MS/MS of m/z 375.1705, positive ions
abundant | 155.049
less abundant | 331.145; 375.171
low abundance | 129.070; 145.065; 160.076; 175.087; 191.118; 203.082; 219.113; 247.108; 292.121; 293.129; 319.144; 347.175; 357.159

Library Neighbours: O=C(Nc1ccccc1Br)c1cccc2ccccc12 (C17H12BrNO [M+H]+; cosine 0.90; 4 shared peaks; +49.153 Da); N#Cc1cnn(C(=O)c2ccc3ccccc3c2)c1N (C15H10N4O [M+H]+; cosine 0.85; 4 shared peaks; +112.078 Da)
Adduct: [M+H]+
Neutral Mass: 374.1630
Formula: C23H22N2O3
Fragments: 331.145 C21H19N2O2+; 219.113 C12H15N2O2+; 155.049 C11H7O+
Smiles: COc1cc(NC(=O)c2cccc3ccccc23)ccc1N1CCCCC1=O
Instrument: Orbitrap ID-X
Collision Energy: NCE 45%
